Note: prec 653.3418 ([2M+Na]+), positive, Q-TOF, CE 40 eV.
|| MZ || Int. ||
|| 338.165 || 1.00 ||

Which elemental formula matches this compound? C15H23F2N3O2. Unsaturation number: 5.
